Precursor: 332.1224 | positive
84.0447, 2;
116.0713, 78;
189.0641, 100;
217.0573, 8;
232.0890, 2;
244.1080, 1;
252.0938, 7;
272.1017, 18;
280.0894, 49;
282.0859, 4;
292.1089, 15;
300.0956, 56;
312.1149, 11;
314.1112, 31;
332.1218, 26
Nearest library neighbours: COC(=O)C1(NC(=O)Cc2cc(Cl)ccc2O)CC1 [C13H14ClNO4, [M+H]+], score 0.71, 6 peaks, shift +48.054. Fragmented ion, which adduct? [M+H]+. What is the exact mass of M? 331.1144. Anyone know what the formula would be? C14H16F3N3O3. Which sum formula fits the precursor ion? C14H17F3N3O3+. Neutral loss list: H2O (water) to 314.1112, CH4O (methanol) to 300.0956. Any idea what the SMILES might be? COC(=O)C1(NC(=O)C2CCc3[nH]nc(C(F)(F)F)c3C2)CC1. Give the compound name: methyl 1-[3-(trifluoromethyl)-4,5,6,7-tetrahydro-1H-indazole-5-amido]cyclopropane-1-carboxylate. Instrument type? Bruker timsTOF Pro 2. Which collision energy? 20 eV. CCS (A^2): 165.5.
